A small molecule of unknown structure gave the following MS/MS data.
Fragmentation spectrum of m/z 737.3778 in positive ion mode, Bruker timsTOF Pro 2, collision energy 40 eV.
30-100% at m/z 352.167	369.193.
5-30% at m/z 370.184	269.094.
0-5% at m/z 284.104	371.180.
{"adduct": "[2M+H]+", "formula": "C20H24N4O3", "groups": "amide; benzene ring; piperidine", "smiles": "c1cc(NC(=O)c2cc(C(N)=O)cn2C)cc(C(=O)N2CCCCC2)c1C"}
